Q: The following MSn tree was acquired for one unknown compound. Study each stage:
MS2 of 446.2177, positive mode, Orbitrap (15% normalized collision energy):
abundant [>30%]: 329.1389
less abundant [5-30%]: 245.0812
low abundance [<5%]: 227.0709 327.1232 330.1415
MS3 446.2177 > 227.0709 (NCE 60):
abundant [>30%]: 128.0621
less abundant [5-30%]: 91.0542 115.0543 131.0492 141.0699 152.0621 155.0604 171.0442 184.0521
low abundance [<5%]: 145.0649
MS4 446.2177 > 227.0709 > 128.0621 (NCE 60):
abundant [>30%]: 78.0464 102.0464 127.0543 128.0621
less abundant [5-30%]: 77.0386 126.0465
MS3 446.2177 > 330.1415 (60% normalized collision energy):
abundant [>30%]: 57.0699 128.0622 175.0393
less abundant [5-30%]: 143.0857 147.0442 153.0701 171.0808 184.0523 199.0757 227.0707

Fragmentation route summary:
C24H32NO7+ -(C10H21NO4)-> C14H11O3+ -(C4H3O3)-> C10H8+
Note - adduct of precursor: [M+NH4]+. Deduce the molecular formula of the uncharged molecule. C24H28O7. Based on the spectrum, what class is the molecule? Coumarins and derivatives / Pyranocoumarins. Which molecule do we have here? [8,8-dimethyl-10-(3-methylbut-2-enoyloxy)-2-oxo-9,10-dihydropyrano[2,3-f]chromen-9-yl] 3-methylbutanoate. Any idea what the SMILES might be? o1c(=O)ccc2ccc3c(c12)C(OC(=O)C=C(C)C)C(OC(=O)CC(C)C)C(C)(C)O3. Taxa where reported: Glehnia littoralis.
